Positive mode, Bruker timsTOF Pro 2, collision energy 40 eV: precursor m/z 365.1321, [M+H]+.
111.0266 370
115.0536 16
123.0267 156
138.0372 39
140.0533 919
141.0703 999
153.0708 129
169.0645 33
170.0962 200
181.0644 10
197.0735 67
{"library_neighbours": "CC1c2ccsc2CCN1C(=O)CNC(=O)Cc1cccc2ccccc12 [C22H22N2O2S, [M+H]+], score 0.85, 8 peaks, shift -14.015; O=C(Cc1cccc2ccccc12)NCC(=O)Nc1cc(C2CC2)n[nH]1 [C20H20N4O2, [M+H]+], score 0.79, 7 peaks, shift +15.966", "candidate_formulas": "C21H20N2O2S (+0.8 ppm), C22H21O3P (+5.5 ppm), C17H26ClFO3S (-7.4 ppm), C14H20F3N4O2P (-7.6 ppm), C10H17F5N6O3 (-9.4 ppm); 115 CHNOPSFCl formulas within 10 ppm", "formula": "C21H20N2O2S", "fragments": "170.0962 C12H12N+; 141.0703 C11H9+; 140.0533 C7H10NS+; 123.0267 C7H7S+; 111.0266 C6H7S+", "smiles": "O=C(Cc1cccc2ccccc12)NCC(=O)N1CCc2sccc2C1", "name": "2-(naphthalen-1-yl)-N-(2-oxo-2-{4H,5H,6H,7H-thieno[3,2-c]pyridin-5-yl}ethyl)acetamide"}
